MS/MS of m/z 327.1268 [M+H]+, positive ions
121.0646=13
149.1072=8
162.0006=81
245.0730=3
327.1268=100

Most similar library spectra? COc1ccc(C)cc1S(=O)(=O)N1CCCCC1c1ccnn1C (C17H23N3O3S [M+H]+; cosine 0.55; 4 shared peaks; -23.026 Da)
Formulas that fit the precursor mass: C17H18N4OS (-1.9 ppm), C11H17F3N4O4 (-2.0 ppm), C9H20ClFN8S (-2.7 ppm), C11H23ClN4O3S (+4.9 ppm); 26 CHNOPSFCl formulas within 5 ppm
Deduce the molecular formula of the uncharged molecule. C17H18N4OS
The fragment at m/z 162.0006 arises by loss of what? C9H15N3
Index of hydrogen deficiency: 11
Connectivity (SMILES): Cn1cc(C2CCCN(C(=O)c3ccc4ncsc4c3)C2)cn1
Instrument: Orbitrap ID-X
CE: NCE 20
